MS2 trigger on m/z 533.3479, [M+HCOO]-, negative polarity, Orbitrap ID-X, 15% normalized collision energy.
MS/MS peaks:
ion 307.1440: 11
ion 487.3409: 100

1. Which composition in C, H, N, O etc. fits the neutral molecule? C30H48O5
2. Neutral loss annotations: CH2O2 (formic acid from the adduct) to 487.3409
3. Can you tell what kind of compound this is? Lipids and lipid-like molecules > Prenol lipids > Triterpenoids
4. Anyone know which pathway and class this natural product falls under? Terpenoids; Triterpenoids; Ursane and Taraxastane triterpenoids
5. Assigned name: Asiatic acid
6. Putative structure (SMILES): CC1CCC2(C(=O)O)CCC3(C)C(=CCC4C5(C)CC(O)C(O)C(C)(CO)C5CCC43C)C2C1C
